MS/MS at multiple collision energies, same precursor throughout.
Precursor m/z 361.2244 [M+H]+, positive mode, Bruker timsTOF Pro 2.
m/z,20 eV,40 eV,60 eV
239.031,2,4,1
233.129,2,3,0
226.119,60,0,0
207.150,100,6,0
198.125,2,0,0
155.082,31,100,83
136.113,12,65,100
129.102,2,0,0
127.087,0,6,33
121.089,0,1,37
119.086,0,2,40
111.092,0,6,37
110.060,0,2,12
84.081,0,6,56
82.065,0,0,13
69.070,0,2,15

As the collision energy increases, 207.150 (C12H19N2O+) gives way to 136.113 (C9H14N+) as the dominant ion.
Q: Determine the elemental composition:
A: C19H28N4O3
Q: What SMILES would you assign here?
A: Cc1cc(C)c(NC(=O)CN(C)C(=O)NC2CCCCNC2=O)c(C)c1
